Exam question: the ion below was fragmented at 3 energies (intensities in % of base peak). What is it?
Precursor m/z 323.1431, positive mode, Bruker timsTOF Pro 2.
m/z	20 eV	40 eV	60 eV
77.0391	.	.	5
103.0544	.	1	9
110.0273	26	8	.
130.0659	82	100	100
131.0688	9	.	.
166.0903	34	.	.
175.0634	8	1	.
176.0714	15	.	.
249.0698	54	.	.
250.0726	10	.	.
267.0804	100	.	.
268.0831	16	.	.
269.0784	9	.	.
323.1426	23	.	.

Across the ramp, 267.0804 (C12H15N2O3S+) is the base peak at the low end and 130.0659 (C9H8N+) at the high end.
- Identify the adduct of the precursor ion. [M+H]+
- Which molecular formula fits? C16H22N2O3S
- Any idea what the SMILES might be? O=S(=O)(CCNC(=O)Cc1c[nH]c2ccccc12)C(C)(C)C
